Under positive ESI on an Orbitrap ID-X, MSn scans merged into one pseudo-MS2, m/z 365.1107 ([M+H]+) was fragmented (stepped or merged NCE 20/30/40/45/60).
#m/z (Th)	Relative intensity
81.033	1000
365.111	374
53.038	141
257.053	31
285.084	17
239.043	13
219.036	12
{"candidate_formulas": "C18H15F3N2O3 (-0.1 ppm), C10H19F3N4O5S (+1.6 ppm), C11H15F3N8OS (-2.0 ppm), C14H25N2O3PS2 (-2.7 ppm), C13H18F2N4O4S (+4.8 ppm); 65 CHNOPSFCl formulas within 5 ppm", "formula": "C18H15F3N2O3", "precursor_ion": "C18H16F3N2O3+", "smiles": "CCOC(=O)c1cnc2c(C(F)(F)F)cccc2c1NCc1ccco1"}
